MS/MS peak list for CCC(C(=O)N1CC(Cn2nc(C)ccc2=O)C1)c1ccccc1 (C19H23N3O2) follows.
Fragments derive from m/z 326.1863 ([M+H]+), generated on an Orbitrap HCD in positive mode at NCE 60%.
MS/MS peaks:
s (above 30% of base peak):
91.0538 [C7H7+]
m (5-30%):
69.0332 [C4H5O+], 70.0648 [C4H8N+], 111.0549 [C5H7N2O+], 119.0852 [C9H11+], 123.0549 [C6H7N2O+], 163.0864 [C9H11N2O+], 181.0971
